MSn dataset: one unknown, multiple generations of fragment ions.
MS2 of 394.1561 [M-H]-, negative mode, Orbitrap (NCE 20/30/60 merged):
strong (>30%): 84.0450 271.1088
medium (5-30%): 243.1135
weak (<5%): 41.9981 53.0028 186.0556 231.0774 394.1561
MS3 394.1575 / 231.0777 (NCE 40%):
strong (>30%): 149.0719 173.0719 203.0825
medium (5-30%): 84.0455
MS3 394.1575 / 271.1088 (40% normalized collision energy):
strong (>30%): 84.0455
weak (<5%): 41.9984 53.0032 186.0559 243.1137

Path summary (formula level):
C22H21FN3O3-, minus C10H10FN gives C12H11N2O3-
C22H21FN3O3-, minus C7H6FN gives C15H15N2O3-
Q: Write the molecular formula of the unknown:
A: C22H22FN3O3
Q: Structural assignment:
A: O=C(Nc1ccc(CN2CCCC2=O)cc1)C1CC(=O)N(c2ccccc2F)C1
